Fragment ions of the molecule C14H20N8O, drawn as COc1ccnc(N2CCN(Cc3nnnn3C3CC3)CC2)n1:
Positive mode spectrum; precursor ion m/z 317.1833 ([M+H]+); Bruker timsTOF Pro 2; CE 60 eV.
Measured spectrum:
78.0338=114;82.0287=102;82.0653=190;83.0604=191
84.0807=96;95.0604=191;96.0444=215;107.0480=159
109.0398=645;109.0761=99;124.0873=146;135.0431=133
136.0501=96;138.0665=194;150.0667=192;150.1025=164
152.0822=521;162.0664=136;163.0739=123;178.0978=1000
CCS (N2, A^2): 171.0
